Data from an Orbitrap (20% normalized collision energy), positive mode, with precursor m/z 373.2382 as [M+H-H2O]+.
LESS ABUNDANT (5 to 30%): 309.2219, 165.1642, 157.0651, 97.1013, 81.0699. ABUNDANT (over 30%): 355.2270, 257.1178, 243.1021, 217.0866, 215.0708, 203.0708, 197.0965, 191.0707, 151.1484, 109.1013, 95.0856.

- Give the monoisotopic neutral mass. 390.2406
- What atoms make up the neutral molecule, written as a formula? C23H34O5
- Can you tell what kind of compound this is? Benzene and substituted derivatives / Phenoxyacetic acid derivatives
- Functional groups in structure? carboxylic acid; alcohol; benzene ring
- What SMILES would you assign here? CCCCCC(O)CCC1C(O)CC2Cc3c(cccc3OCC(=O)O)CC21
- Give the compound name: Treprostinil
